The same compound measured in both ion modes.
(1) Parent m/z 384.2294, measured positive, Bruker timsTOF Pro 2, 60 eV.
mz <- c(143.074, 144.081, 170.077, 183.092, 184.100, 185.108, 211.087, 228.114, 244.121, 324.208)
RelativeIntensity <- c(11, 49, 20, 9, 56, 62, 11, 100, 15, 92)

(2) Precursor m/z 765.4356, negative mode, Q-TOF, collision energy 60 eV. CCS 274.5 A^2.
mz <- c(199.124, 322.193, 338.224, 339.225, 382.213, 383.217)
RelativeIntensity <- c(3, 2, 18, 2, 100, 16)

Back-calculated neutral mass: 383.2221 from 384.2294 as [M+H]+, 383.2214 from 765.4356 as [2M-H]-.
Formula	C22H29N3O3
Fragments	from the [2M-H]- precursor, 382.213 C22H28N3O3-; 338.224 C21H28N3O-; 199.124 C13H15N2-
Smiles	Cc1nn(-c2ccc(C(=O)NC3CCCC3(C)C)cc2)c(C)c1CCC(=O)O
Name	3-(1-{4-[(2,2-dimethylcyclopentyl)carbamoyl]phenyl}-3,5-dimethyl-1H-pyrazol-4-yl)propanoic acid
